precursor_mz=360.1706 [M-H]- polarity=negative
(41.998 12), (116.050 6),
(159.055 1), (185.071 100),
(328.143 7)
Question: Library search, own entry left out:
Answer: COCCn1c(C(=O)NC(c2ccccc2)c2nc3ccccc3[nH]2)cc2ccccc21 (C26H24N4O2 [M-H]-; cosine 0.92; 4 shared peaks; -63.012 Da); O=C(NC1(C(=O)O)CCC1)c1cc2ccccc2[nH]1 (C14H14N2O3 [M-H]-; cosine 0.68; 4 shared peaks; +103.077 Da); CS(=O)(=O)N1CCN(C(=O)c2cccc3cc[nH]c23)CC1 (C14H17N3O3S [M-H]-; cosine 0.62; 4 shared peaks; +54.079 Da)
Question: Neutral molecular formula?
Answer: C22H23N3O2
Question: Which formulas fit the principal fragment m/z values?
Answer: 328.143 C21H18N3O-, 185.071 C11H9N2O-, 116.050 C8H6N-, 41.998 CNO-
Question: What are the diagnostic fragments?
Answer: 41.998 = cyanate
Question: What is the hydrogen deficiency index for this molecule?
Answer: 13
Question: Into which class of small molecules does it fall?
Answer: Organoheterocyclic compounds > Indoles and derivatives > Indolecarboxylic acids and derivatives
Question: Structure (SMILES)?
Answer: COCCn1c(C(=O)NCCc2c[nH]c3ccccc23)cc2ccccc21
Question: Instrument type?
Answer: Orbitrap ID-X
Question: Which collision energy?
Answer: NCE 30
